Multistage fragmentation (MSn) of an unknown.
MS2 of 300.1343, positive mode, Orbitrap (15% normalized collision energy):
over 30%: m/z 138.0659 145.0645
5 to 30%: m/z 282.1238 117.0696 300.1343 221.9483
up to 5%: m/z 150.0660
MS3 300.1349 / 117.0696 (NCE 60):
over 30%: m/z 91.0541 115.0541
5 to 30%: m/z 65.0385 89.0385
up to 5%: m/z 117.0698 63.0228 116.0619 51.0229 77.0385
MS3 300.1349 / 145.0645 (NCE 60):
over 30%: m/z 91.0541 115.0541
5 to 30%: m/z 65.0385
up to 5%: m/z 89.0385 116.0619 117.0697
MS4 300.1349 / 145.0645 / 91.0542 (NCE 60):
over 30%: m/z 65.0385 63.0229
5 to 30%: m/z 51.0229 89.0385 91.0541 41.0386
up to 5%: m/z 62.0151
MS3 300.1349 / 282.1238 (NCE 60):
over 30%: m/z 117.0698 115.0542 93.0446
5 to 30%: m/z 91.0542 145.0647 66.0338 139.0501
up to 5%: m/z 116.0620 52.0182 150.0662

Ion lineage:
C16H18N3O3+, minus C7H9N3O3 gives C9H9+
C16H18N3O3+, minus C6H9N3O2 gives C10H9O+, minus C3H2O gives C7H7+
C16H18N3O3+, minus H2O gives C16H16N3O2+
1. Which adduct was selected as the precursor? [M+H]+
2. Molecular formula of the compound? C16H17N3O3
3. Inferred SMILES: Cc1cc(C(=O)NCC(Cc2ccccc2)C(=O)O)ncn1
4. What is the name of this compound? 2-benzyl-3-[(6-methylpyrimidin-4-yl)formamido]propanoic acid
